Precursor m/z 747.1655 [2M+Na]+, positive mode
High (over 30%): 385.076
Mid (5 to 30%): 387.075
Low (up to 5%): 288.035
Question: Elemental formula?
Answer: C16H18N4O2S2
Question: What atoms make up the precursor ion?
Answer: C32H36N8NaO4S4+
Question: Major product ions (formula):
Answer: 385.076 C16H18N4NaO2S2+
Question: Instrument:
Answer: Bruker timsTOF Pro 2
Question: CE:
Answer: stepped 20/40/60 eV
Question: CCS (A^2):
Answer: 254.4
